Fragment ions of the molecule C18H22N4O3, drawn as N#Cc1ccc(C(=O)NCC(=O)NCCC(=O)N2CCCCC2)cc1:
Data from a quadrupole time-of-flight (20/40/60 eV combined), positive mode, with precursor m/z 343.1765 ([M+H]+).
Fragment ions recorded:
strong (over 30%): 86.097 [C5H12N+] 130.029 [C8H4NO+] 140.107 [C8H14NO+] 157.134 [C8H17N2O+] 343.177 [C18H23N4O3+] | medium (5 to 30%): 102.034 [C7H4N+] 112.076 [C6H10NO+] 159.056 [C9H7N2O+] 186.067 [C10H8N3O+] 187.052 [C10H7N2O2+] 258.088 [C13H12N3O3+] | weak (up to 5%): 69.070 [C5H9+] 128.107 [C7H14NO+] 325.166 [C18H21N4O2+]
Ion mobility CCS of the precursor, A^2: 192.1
